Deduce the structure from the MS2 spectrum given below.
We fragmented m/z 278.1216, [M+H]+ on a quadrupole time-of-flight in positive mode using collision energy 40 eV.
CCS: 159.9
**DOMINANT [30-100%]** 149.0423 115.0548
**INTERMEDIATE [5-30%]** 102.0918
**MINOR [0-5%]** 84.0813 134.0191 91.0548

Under [M+H]+, neutral M equals 278.1216 - 1.0073 = 277.1143 Da.
Entry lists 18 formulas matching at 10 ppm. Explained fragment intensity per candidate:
C15H19NO2S +2.4 ppm, 100%
C12H17F2NO4 +6.3 ppm, 74%
C8H16FN7OS +8.0 ppm, 100%
Rather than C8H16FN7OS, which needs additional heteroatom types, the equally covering C15H19NO2S is selected (+2.4 ppm, RDBE 7).
Observed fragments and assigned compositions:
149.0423 C9H9S+, loss of C6H11NO2
115.0548 C9H7+, loss of C6H13NO2S
102.0918 C5H12NO+, loss of C10H8OS
84.0813 C5H10N+, loss of C10H10O2S
We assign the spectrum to [1-(3,4-dihydro-1H-2-benzothiopyran-1-carbonyl)pyrrolidin-2-yl]methanol, formula C15H19NO2S, SMILES O=C(C1SCCc2ccccc21)N1CCCC1CO.
